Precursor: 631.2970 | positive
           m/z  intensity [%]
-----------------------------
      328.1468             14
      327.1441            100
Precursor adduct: [2M+Na]+. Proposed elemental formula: C15H20N4O3. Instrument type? Bruker timsTOF Pro 2. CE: 20 eV. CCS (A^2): 243.9.
